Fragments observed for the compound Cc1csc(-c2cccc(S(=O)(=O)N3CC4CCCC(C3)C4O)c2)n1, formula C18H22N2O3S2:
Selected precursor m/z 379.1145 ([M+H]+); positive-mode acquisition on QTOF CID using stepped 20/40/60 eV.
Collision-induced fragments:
95.086 / 5 "C7H11+"
122.097 / 5 "C8H12N+"
123.105 / 5 "C8H13N+"
140.108 / 2 "C8H14NO+"
147.027 / 4
159.015 / 2
173.030 / 2
174.038 / 78 "C10H8NS+"
175.045 / 40 "C10H9NS+"
192.049 / 2 "C10H10NOS+"
238.000 / 3 "C10H8NO2S2+"
240.016 / 3 "C10H10NO2S2+"
267.027 / 6 "C11H11N2O2S2+"
361.105 / 65 "C18H21N2O2S2+"
379.116 / 100 "C18H23N2O3S2+"
